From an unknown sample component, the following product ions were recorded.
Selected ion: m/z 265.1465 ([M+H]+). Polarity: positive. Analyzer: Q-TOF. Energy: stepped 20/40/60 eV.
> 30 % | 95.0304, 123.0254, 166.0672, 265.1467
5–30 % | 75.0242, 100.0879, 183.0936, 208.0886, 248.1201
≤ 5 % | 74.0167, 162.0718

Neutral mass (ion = [M+H]+): 265.1465 - 1.0073 = 264.1392 Da.
Of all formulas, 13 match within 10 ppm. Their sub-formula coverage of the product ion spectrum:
C12H24O4S -1.2 ppm, 39%
C10H18F2N4O2 -2.1 ppm, 58%
C13H17FN4O +2.2 ppm, 100%
C13H20N4S -6.2 ppm, 42%
C16H16N4 +6.5 ppm, 51%
The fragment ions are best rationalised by C13H17FN4O (delta +2.2 ppm, RDBE 7).
MS2 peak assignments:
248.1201 C13H15FN3O+, loss of ammonia (H3N)
208.0886 C10H11FN3O+, loss of C3H7N
166.0672 C9H9FNO+, loss of C4H9N3
123.0254 C7H4FO+, loss of C6H14N4
100.0879 C4H10N3+, loss of C9H8FNO
95.0304 C6H4F+, loss of C7H14N4O
Confirmed: C=CCNC(N)=NCCNC(=O)c1ccc(F)cc1 (C13H17FN4O).
